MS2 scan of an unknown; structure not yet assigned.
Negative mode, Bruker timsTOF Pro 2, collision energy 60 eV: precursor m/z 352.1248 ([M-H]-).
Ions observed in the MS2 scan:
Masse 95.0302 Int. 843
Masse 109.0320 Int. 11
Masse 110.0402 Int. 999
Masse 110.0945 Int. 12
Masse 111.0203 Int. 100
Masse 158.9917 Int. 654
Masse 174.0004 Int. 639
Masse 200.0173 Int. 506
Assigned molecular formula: C15H20FN5O2S
Annotated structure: Cn1cc(CN2CCC(NS(=O)(=O)c3ccc(F)cc3)CC2)nn1
What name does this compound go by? 4-fluoro-N-{1-[(1-methyl-1H-1,2,3-triazol-4-yl)methyl]piperidin-4-yl}benzene-1-sulfonamide
